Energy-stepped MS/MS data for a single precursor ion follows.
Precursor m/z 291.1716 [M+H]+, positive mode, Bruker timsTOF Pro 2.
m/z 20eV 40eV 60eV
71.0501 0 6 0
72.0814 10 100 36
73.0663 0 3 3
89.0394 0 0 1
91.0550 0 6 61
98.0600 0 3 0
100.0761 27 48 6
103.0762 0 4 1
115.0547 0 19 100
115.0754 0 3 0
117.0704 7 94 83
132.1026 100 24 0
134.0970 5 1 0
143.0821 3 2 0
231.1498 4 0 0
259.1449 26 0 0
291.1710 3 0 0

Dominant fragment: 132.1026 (C6H14NO2+) at low energy, 115.0547 (C9H7+) at high energy.
1. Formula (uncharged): C16H22N2O3
2. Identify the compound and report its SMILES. COC(=O)C(C)(C)CNC(=O)NC1Cc2ccccc2C1
